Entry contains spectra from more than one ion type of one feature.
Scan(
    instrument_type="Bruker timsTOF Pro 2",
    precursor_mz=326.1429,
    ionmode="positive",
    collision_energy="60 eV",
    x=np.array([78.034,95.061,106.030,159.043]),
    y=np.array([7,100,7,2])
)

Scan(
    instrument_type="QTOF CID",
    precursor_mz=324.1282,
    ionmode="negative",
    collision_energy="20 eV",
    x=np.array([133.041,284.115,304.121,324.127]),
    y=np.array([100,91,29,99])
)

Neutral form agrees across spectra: 325.1356 from 326.1429 as [M+H]+, 325.1355 from 324.1282 as [M-H]-.
{"formula": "C14H17F2N5O2", "fragments": "from the [M-H]- precursor, 304.121 C14H15FN5O2-, 284.115 C14H14N5O2-, 133.041 C7H5N2O-", "smiles": "O=C(Nc1cccc(OCC(F)F)n1)N(C)Cc1cnn(C)c1"}
